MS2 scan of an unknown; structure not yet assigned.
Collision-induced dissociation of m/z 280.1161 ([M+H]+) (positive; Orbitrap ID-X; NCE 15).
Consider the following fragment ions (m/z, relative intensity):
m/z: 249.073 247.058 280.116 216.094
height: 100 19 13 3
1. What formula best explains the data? C18H17NS
2. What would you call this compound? IFN alpha-IFNAR-IN-1
3. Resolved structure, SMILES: c1ccc(CNC)c(Sc2cccc3ccccc23)c1
